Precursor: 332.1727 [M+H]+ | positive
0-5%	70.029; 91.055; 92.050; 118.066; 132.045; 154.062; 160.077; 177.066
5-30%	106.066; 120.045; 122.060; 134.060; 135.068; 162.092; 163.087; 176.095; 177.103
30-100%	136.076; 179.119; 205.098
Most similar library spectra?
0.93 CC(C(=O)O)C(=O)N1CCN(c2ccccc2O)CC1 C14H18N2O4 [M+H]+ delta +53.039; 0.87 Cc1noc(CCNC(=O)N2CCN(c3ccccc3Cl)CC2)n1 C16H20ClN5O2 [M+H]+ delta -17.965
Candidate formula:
C16H21N5O3
Inferred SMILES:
Cc1noc(CCNC(=O)N2CCN(c3ccccc3O)CC2)n1
Which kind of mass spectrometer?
Bruker timsTOF Pro 2
Energy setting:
40 eV
Collision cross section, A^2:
173.9
